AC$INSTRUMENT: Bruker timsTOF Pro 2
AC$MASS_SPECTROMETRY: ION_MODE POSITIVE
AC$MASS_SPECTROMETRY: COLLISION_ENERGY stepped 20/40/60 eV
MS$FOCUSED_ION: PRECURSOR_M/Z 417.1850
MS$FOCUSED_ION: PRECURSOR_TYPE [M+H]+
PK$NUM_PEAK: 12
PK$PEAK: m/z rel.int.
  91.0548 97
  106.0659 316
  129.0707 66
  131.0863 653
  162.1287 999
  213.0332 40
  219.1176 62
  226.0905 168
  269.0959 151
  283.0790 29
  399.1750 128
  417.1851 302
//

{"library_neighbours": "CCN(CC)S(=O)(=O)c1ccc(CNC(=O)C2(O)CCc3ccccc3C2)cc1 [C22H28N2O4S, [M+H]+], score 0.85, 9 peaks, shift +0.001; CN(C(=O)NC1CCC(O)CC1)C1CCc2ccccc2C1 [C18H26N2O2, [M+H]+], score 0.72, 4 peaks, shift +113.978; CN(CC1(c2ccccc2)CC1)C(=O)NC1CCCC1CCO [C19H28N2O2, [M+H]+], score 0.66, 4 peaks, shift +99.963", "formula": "C22H28N2O4S", "precursor_ion": "C22H29N2O4S+", "fragments": "399.1750 C22H27N2O3S+; 226.0905 C11H16NO2S+; 162.1287 C11H16N+; 131.0863 C10H11+; 106.0659 C7H8N+", "diagnostic_ions": "91.0548 = benzyl/tropylium", "smiles": "CC(C)CNS(=O)(=O)c1ccc(CNC(=O)C2(O)CCc3ccccc3C2)cc1", "name": "2-hydroxy-N-({4-[(2-methylpropyl)sulfamoyl]phenyl}methyl)-1,2,3,4-tetrahydronaphthalene-2-carboxamide"}
